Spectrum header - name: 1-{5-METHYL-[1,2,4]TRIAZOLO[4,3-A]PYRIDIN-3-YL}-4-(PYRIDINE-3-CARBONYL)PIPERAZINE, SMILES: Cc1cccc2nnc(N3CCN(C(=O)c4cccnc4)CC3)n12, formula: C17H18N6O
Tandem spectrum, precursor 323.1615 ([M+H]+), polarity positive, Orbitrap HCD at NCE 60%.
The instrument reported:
tall: 78.0334, 80.0491, 106.0284, 107.0600. medium: 53.0383, 96.0440, 161.0821. short: 175.0980.
